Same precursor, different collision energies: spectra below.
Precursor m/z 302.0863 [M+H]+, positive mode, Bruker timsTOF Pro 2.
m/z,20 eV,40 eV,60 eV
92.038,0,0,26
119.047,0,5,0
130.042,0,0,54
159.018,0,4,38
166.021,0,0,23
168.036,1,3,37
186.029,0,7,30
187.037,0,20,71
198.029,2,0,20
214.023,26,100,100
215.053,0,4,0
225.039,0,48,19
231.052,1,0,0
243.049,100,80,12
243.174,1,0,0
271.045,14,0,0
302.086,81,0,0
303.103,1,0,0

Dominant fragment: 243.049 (C9H6F3N4O+) at low energy, 214.023 (C8H3F3N3O+) at high energy.
{"fragments": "271.045 C10H6F3N4O2+; 243.049 C9H6F3N4O+; 225.039 C9H4F3N4+; 214.023 C8H3F3N3O+; 186.029 C9H4N3O2+; 168.036 C7H4F2N3+; 166.021 C7H2F2N3+", "formula": "C11H10F3N5O2", "smiles": "CNC(=O)CNC(=O)c1nc(C(F)(F)F)n2ccncc12"}
